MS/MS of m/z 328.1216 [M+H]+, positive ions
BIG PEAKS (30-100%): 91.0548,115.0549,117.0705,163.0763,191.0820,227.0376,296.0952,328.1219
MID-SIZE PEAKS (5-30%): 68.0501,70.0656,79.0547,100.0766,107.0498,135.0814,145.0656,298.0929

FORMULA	C15H21NO5S
FRAGMENTS	296.0952 C14H18NO4S+, 227.0376 C10H11O4S+, 163.0763 C10H11O2+, 117.0705 C9H9+, 115.0549 C9H7+
NEUTRAL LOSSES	CH4O (methanol) to 296.0952
DIAGNOSTIC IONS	70.0656 = pyrrolinium (proline/pyrrolidine immonium)
SMILES	c1(S(=O)(=O)N2CCC(OC)C2)ccc(C(C)(C)C(=O)O)cc1
INSTRUMENT	Bruker timsTOF Pro 2
COLLISION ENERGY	stepped 20/40/60 eV
CCS	175.2
